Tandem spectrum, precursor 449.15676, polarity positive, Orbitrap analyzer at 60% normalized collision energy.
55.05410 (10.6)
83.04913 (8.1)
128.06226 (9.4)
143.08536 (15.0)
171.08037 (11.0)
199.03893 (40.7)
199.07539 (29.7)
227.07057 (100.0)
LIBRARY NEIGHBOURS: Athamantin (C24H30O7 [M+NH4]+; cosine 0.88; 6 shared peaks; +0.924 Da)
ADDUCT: [M+Na]+
NEUTRAL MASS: 426.1679
CANDIDATE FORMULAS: C25H25ClF2N2 (+0.2 ppm), C24H26O7 (-0.7 ppm), C14H30ClF3N4O3S (-0.9 ppm); 89 CHNOPSFCl formulas within 5 ppm
FORMULA: C24H26O7
CLASS: Coumarins and derivatives / Furanocoumarins
GROUPS: ester; benzene ring
NAME: 3'-Angeloyloxy-4'-senecioyloxy-2',3'-dihydrooroselol
SMILES: C1(OC(=O)C(C)=CC)c2c(ccc3ccc(=O)oc23)OC1C(C)(C)OC(=O)C=C(C)C
